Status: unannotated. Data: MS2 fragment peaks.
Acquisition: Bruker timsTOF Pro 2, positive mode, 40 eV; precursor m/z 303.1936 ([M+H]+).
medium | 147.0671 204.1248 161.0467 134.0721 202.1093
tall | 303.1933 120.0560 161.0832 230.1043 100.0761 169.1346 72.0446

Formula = C15H22N6O
Smiles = CCN(CC)C(=O)N1CCN(c2ccc3nccn3n2)CC1
Name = N,N-diethyl-4-{imidazo[1,2-b]pyridazin-6-yl}piperazine-1-carboxamide
